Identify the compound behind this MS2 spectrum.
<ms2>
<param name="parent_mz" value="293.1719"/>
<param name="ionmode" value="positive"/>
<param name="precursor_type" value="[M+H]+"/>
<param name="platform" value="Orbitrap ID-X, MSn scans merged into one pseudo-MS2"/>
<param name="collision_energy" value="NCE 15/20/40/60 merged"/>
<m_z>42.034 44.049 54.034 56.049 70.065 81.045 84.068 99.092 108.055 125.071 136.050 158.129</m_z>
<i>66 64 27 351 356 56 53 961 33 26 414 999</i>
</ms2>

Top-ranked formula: C13H20N6O2. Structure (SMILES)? C1CN(CC(=O)NC)CCN1C(=O)Nc1ccnnc1C.
